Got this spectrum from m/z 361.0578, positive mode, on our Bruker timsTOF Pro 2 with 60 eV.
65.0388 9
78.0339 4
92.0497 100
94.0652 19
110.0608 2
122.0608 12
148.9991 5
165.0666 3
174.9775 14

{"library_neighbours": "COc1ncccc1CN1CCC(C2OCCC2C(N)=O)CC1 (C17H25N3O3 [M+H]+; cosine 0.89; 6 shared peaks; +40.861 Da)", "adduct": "[M+H]+", "formula": "C13H11F3N4O3S", "smiles": "COc1ncccc1CNC(=O)C(=O)Nc1nc(C(F)(F)F)cs1", "name": "N'-[(2-methoxypyridin-3-yl)methyl]-N-[4-(trifluoromethyl)-1,3-thiazol-2-yl]ethanediamide"}
